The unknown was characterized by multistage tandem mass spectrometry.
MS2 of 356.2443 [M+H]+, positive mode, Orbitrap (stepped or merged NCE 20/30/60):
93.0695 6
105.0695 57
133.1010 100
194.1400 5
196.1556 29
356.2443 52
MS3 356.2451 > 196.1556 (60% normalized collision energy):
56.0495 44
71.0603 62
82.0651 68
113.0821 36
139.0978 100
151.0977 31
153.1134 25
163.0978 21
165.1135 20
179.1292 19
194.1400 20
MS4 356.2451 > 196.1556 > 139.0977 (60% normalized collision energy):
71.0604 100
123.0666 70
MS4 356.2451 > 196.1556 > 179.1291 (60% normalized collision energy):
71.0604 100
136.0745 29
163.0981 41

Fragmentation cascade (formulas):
C20H30N5O+ -(C11H12O)-> C9H18N5+ -(C3H7N)-> C6H11N4+
C20H30N5O+ -(C11H12O)-> C9H18N5+ -(H3N)-> C9H15N4+
- Chemical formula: C20H29N5O
- Proposed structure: Cc1ccc(C(C)(C)C(=O)N2CCC(c3nc(N(C)C)n[nH]3)CC2)cc1
